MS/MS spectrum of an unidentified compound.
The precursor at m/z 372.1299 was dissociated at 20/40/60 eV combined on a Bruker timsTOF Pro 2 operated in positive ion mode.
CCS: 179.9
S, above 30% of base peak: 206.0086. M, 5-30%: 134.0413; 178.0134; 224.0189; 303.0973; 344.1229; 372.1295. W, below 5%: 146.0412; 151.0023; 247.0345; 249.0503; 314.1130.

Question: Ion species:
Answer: [M+H]+
Question: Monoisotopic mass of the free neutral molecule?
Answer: 371.1216
Question: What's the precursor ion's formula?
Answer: C18H19FN5OS+
Question: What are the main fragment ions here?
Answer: 303.0973 C16H16FN2OS+; 249.0503 C12H10FN2OS+; 247.0345 C12H8FN2OS+; 206.0086 C10H5FNOS+; 178.0134 C9H5FNS+
Question: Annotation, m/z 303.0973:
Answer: C16H16FN2OS+
Question: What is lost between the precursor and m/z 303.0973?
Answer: C2H3N3
Question: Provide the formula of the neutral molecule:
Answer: C18H18FN5OS
Question: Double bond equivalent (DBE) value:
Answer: 12
Question: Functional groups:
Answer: amide; benzene ring; piperidine; thiazole; aryl fluoride
Question: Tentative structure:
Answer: O=C(c1csc(-c2ccccc2F)n1)N1CCCC(Cn2ccnn2)C1
Question: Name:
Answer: 1-[2-(2-fluorophenyl)-1,3-thiazole-4-carbonyl]-3-[(1H-1,2,3-triazol-1-yl)methyl]piperidine
